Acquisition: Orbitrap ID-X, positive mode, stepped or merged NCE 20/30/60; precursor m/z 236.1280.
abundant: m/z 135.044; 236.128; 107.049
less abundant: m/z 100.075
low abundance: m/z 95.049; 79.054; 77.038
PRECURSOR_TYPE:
[M+H]+
So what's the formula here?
C13H17NO3
Functional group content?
carboxylic acid, tertiary amine, benzene ring, morpholine
Inferred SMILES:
CC1CN(Cc2ccc(C(=O)O)cc2)CCO1
